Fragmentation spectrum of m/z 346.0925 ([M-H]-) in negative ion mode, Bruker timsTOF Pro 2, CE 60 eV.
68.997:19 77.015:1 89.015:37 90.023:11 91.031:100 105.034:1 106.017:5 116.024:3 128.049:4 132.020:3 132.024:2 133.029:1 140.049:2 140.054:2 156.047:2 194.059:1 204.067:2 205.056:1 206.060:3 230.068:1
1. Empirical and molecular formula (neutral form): C16H12F3N5O
2. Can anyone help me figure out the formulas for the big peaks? 128.049 C9H6N-; 68.997 CF3-
3. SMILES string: O=C(NC1(C(F)(F)F)CCc2ccccc21)c1ccn2nnnc2c1
4. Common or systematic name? N-[1-(trifluoromethyl)-2,3-dihydro-1H-inden-1-yl]-[1,2,3,4]tetrazolo[1,5-a]pyridine-7-carboxamide
